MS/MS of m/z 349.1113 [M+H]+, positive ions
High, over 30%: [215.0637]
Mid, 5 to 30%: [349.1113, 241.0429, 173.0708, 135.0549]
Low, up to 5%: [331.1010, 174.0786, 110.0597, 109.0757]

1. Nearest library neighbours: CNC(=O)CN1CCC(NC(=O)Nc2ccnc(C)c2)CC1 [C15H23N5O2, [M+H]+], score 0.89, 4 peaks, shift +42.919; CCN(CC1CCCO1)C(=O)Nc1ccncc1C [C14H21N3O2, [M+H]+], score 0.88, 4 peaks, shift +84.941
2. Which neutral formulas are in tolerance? C17H18FN2O3P (+0.3 ppm), C11H12N10O4 (-0.8 ppm), C19H16N4OS (-1.3 ppm), C11H15ClF2N8O (+4.3 ppm); 49 CHNOPSFCl formulas within 5 ppm
3. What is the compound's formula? C19H16N4OS
4. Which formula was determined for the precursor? C19H17N4OS+
5. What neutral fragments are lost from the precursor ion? H2O (water) to 331.1010
6. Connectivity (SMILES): Cc1ccnc(NC(=O)c2sc3nc(-c4ccccc4)cn3c2C)c1
7. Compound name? SDCCGSBI-0133601.P001
8. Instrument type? Orbitrap ID-X
9. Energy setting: NCE 30
